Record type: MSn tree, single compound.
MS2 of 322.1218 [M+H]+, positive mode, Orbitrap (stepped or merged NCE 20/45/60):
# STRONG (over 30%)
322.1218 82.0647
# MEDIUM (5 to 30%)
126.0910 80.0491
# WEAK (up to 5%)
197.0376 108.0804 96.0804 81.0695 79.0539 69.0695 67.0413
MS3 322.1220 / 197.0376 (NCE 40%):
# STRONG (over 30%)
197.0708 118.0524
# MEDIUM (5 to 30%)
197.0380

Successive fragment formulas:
C15H20N3O3S+, minus C7H11NO gives C8H9N2O2S+
Q: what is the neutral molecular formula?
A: C15H19N3O3S
Q: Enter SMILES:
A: CS(=O)(=O)c1ccc(-c2noc(CCC3CCNC3)n2)cc1
